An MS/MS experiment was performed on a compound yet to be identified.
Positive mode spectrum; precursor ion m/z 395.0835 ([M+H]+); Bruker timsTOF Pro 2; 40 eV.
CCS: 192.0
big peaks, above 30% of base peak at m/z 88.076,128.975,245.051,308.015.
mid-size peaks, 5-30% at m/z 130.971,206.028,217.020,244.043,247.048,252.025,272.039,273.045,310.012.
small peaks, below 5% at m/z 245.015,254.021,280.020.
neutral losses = C4H9NO (morpholine) to 308.015
formula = C18H19ClN2O4S
smiles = O=C(Nc1sc2c(c1C(=O)N1CCOCC1)CCCC2)c1ccc(Cl)o1
